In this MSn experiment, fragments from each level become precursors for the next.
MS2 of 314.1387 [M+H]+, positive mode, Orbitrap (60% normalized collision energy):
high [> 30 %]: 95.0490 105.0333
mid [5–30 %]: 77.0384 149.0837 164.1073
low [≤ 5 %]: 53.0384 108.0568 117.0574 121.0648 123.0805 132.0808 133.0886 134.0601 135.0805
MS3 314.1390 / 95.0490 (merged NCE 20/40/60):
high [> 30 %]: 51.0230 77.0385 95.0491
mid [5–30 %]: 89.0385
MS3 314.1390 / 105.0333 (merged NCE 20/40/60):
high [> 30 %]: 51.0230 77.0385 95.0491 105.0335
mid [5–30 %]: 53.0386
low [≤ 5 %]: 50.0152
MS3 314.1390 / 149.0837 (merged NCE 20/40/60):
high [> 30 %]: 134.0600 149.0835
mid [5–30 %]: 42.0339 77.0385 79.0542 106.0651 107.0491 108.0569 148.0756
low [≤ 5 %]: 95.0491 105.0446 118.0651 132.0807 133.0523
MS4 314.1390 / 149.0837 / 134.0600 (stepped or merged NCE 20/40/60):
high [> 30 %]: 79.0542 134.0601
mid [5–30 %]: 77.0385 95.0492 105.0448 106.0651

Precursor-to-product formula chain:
C18H20NO4+, minus C12H13NO3 gives C6H7O+
C18H20NO4+, minus C11H15NO3 gives C7H5O+
C18H20NO4+, minus C9H9O3 gives C9H11NO+, minus CH3 gives C8H8NO+
MolecularFormula: C18H19NO4
Structural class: Organic acids and derivatives > Carboxylic acids and derivatives > Amino acids, peptides, and analogues
Putative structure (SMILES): COc1ccccc1CC(C(=O)O)N(C)C(=O)c1ccccc1
